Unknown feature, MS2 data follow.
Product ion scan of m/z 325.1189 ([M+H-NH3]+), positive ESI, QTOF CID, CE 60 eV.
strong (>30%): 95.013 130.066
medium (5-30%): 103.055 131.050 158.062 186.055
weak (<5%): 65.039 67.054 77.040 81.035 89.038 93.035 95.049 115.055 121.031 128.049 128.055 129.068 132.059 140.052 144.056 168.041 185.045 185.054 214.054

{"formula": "C18H19N3O4", "smiles": "c1cc(NC(=O)c2ccco2)cc(C(=O)NC(CC(N)=O)C2CC2)c1"}
